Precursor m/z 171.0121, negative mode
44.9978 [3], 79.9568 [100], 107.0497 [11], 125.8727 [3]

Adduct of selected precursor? [M-H]-
Neutral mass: 172.0194
Molecular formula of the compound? C7H8O3S
Instrument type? Orbitrap ID-X
Which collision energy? NCE 60%
